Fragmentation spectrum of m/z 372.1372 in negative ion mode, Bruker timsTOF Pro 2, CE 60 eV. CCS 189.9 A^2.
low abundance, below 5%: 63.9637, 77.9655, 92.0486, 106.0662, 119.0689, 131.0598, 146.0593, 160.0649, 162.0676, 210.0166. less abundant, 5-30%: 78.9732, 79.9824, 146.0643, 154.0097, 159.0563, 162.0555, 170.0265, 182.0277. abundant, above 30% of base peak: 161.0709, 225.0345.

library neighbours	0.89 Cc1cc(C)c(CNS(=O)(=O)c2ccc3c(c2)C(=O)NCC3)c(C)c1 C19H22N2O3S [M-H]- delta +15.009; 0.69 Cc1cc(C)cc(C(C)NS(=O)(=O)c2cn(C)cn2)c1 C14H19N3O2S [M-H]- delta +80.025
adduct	[M-H]-
formula	C19H23N3O3S
fragments	182.0277 C8H8NO2S-, 170.0265 C7H8NO2S-, 79.9824 H2NO2S-, 78.9732 HNO2S-, 77.9655 NO2S-
rdbe	10
smiles	CN(C)Cc1ccccc1CNS(=O)(=O)c1ccc2c(c1)C(=O)NCC2
name	N-({2-[(dimethylamino)methyl]phenyl}methyl)-1-oxo-1,2,3,4-tetrahydroisoquinoline-7-sulfonamide
